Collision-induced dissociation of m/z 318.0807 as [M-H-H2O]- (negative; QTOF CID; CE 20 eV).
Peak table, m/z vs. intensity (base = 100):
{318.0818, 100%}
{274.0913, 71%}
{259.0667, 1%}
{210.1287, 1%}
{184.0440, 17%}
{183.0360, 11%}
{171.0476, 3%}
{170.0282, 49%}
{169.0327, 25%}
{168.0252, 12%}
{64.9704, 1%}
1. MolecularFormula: C16H19NO5S
2. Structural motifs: carboxylic acid; amide; benzene ring
3. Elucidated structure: CS(=O)(=O)Cc1ccccc1CNC(=O)C1(C(=O)O)CC=CC1
